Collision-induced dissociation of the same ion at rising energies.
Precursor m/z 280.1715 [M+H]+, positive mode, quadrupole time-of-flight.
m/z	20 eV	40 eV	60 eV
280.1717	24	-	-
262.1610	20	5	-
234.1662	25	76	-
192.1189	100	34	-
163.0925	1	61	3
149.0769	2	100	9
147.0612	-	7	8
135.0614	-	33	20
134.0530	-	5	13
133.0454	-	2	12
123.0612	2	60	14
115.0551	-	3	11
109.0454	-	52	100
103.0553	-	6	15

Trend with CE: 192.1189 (C12H15FN+) dominant early, 109.0454 (C7H6F+) dominant late.
Composition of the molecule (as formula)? C16H22FNO2. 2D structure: CC(C)(O)C(=O)N1CCCC(c2ccc(F)cc2)CC1.
